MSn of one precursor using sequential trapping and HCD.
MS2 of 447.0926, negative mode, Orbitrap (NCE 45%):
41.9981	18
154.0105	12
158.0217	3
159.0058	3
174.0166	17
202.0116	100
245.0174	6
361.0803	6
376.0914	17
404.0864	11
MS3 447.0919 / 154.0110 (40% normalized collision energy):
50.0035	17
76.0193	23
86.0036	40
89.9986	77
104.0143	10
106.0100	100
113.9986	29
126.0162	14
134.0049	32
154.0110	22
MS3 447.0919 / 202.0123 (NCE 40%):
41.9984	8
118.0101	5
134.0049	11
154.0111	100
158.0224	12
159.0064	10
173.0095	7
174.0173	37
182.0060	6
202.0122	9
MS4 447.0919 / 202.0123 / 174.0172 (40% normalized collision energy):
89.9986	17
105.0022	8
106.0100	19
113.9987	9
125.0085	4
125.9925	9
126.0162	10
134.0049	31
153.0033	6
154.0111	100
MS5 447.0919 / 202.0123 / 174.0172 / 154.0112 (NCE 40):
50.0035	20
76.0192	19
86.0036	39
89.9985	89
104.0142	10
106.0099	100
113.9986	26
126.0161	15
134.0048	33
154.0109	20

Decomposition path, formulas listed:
C20H14F3N4O5-, minus C13H12FN3O4 gives C7H2F2NO-
C20H14F3N4O5-, minus C12H11N3O3 gives C8H3F3NO2-, minus CO gives C7H3F3NO-, minus FH gives C7H2F2NO-
Q: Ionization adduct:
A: [M-H]-
Q: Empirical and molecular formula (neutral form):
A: C20H15F3N4O5
Q: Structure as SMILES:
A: CC1(c2ccc(CNC(=O)c3cc4c(C(F)(F)F)cc(=O)[nH]c4o3)cc2)NC(=O)NC1=O
